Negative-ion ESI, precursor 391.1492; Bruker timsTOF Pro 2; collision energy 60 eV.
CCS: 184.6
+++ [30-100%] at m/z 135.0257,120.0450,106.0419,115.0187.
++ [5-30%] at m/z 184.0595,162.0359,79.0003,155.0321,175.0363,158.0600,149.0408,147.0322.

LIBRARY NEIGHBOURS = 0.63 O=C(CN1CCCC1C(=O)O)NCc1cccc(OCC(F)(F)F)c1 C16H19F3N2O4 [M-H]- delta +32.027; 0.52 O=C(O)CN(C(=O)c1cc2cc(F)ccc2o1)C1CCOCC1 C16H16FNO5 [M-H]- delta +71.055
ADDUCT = [M+HCOO]-
NEUTRAL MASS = 346.1504
FORMULA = C16H21F3N2O3
PRECURSOR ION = C17H22F3N2O5-
RDBE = 6
SMILES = CC1OCCC1NCC(=O)NCc1cccc(OCC(F)(F)F)c1
